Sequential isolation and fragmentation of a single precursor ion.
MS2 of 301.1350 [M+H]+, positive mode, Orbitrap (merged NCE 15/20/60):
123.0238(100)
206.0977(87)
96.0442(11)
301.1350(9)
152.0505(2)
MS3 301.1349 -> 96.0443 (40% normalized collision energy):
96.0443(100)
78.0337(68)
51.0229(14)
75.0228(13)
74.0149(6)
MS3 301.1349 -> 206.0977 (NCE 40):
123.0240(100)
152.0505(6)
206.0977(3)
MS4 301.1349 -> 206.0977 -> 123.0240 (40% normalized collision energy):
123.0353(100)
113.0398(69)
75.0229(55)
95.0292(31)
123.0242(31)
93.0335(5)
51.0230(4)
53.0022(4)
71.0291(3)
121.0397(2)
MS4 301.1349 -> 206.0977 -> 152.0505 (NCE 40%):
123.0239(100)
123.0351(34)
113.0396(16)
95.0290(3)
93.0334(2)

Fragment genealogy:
C17H18FN2O2+ -(C12H12FNO)-> C5H6NO+
C17H18FN2O2+ -(C5H5NO)-> C12H13FNO+ -(C5H9N)-> C7H4FO+
C17H18FN2O2+ -(C5H5NO)-> C12H13FNO+ -(C4H6)-> C8H7FNO+
Best-fit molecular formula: C17H17FN2O2
Write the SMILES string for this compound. O=C(c1ccccc1F)N1CCC(Oc2ccccn2)CC1
